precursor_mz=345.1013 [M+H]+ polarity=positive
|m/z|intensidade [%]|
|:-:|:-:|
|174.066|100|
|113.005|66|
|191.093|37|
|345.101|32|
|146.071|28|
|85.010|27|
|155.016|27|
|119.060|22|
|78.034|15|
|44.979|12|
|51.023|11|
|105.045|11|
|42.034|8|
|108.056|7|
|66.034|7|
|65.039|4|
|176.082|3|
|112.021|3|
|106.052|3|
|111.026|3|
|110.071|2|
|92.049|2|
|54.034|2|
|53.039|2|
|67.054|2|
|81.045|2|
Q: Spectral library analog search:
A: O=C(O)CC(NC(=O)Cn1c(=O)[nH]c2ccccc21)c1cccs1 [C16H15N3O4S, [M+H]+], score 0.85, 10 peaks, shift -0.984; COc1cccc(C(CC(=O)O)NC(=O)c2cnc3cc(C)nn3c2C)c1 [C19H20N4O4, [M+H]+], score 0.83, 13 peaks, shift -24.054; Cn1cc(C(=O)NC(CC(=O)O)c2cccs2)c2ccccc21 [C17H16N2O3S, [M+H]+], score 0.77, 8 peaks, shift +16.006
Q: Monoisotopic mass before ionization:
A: 344.0943
Q: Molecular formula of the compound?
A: C16H16N4O3S
Q: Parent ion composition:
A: C16H17N4O3S+
Q: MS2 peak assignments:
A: 191.093 C9H11N4O+, 176.082 C9H10N3O+, 174.066 C9H8N3O+, 155.016 C7H7O2S+, 146.071 C8H8N3+, 112.021 C5H6NS+, 85.010 C4H5S+, 42.034 C2H4N+
Q: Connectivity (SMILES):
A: Cc1cc2ncc(C(=O)NC(CC(=O)O)c3cccs3)c(C)n2n1
Q: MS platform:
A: Orbitrap ID-X, MSn scans merged into one pseudo-MS2
Q: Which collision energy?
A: stepped or merged NCE 20/30/40/60
